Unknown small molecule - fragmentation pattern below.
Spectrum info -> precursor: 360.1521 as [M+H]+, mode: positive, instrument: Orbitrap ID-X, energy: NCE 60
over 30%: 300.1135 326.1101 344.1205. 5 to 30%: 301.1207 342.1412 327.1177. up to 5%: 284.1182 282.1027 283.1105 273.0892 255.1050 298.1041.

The [M+H]+ assignment implies a neutral mass of 360.1521 - 1.0073 = 359.1448 Da.
The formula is C20H18BN3O3 (+2.0 ppm, RDBE 14).
Explaining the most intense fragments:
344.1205 C19H15BN3O3+, loss of CH4
342.1412 C20H17BN3O2+, loss of water (H2O)
327.1177 C19H14BN3O2+, loss of CH5O
326.1101 C19H13BN3O2+, loss of CH6O
301.1207 C19H15N3O+, loss of CH4BO2
300.1135 C19H14N3O+, loss of CH5BO2
284.1182 C19H14N3+, loss of CH5BO3
Fragment-to-structure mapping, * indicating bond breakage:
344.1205 *Oc1c(B(O)O)cccc1-c1nc2ccc3[nH]ncc3c2c2c1CCC2
327.1177 *c1c(B(O)O)cccc1-c1nc2ccc3[nH]ncc3c2c2c1CCC2
326.1101 *c1c(B(O)O)cccc1-c1nc2ccc3[nH]ncc3c2c2c1CCC2
301.1207 *Oc1c(*)cccc1-c1nc2ccc3[nH]ncc3c2c2c1CCC2
Formula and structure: C20H18BN3O3; COc1c(B(O)O)cccc1-c1nc2ccc3[nH]ncc3c2c2c1CCC2
